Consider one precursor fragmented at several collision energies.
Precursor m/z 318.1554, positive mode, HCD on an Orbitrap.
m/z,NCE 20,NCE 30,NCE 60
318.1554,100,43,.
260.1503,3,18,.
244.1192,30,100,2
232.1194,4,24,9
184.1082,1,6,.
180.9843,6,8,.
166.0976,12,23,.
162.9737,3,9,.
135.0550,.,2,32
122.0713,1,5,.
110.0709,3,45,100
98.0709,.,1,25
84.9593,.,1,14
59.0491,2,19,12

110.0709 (C5H8N3+) becomes the base peak at high energy, while 318.1554 (C15H20N5O3+) holds that role at low energy.
Adduct	[M+H]+
Fragments	260.1503 C13H18N5O+, 244.1192 C12H14N5O+, 232.1194 C11H14N5O+, 166.0976 C8H12N3O+, 135.0550 C7H7N2O+, 110.0709 C5H8N3+, 98.0709 C4H8N3+, 59.0491 C3H7O+
Formula	C15H19N5O3
Smiles	CCOCC(=O)Nc1cc(C)nn1-c1nc(=O)c2c([nH]1)CCC2
